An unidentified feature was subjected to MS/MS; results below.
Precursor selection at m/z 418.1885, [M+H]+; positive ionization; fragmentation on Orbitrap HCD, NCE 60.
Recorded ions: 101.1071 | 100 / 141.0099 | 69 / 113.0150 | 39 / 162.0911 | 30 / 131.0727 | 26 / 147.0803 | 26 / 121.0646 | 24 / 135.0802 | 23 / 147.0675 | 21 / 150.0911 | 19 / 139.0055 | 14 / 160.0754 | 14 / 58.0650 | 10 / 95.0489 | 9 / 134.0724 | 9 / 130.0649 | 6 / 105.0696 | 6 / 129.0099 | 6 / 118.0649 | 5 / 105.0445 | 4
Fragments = 162.0911 C10H12NO+, 141.0099 C7H6ClO+, 131.0727 C9H9N+, 113.0150 C6H6Cl+, 101.1071 C5H13N2+
Formula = C22H28ClN3O3
Groups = amide, methoxy, tertiary amine, benzene ring, piperazine, aryl chloride
Smiles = COc1ccc(C(CNC(=O)COc2ccc(Cl)cc2)N2CCN(C)CC2)cc1
